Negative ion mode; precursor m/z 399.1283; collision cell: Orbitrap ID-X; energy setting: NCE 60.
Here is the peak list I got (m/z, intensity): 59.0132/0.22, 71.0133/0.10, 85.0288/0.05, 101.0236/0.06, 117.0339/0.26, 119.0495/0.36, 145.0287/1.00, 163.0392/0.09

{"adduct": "[M-H]-", "formula": "C18H24O10", "groups": "ester; phenol; alcohol; glycoside; benzene ring", "smiles": "O=C(C=Cc1ccc(O)cc1)OC(CO)COC1OC(CO)C(O)C(O)C1O", "name": "Regaloside H"}
